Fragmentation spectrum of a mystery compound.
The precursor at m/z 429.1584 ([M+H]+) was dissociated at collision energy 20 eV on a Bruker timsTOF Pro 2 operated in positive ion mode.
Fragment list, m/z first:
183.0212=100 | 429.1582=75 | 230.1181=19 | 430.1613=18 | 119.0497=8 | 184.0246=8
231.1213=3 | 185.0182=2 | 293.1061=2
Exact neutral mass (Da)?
428.1503
Precursor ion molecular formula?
C23H26ClN2O4+
Looking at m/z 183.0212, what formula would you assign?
C9H8ClO2+
What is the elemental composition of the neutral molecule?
C23H25ClN2O4
Structure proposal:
Cc1ccc(C(=O)N2CCCC(C(=O)NCc3cc(Cl)c4c(c3)OCCO4)C2)cc1
Identify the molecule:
N-[(8-chloro-2,3-dihydro-1,4-benzodioxin-6-yl)methyl]-1-(4-methylbenzoyl)piperidine-3-carboxamide
